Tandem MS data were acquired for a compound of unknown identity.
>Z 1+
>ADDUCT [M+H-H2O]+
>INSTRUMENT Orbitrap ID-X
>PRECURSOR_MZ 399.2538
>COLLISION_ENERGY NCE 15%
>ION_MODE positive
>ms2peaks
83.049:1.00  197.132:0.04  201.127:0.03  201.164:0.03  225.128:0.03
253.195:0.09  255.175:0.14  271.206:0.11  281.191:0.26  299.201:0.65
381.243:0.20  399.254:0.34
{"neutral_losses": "H2O (water) to 381.243", "formula": "C25H36O5", "smiles": "CC(C)=CCCC1(C)C=CC(OC(=O)C=C(C)C)C(C)(O)C=CC(=O)C(CO)=CC1", "name": "vibsanin B"}
